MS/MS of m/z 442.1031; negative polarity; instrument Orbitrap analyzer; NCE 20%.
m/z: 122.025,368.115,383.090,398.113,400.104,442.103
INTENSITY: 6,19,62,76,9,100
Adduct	[M-H]-
Formula	C24H17N3O6
Fragments	398.113 C23H16N3O4-; 368.115 C23H16N2O3-; 122.025 C6H4NO2-
Smiles	COc1ccc2nc(C=Cc3cccc([N+](=O)[O-])c3)n(-c3ccc(C(=O)O)cc3)c(=O)c2c1
Name	QNZ46
